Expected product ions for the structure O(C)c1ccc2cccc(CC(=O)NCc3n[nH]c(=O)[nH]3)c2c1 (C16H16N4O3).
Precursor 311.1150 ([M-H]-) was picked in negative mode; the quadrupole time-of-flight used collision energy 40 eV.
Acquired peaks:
113.0474[100]|139.0272[4]|156.0579[35]|157.0663[10]
Ion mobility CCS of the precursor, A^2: 173.0
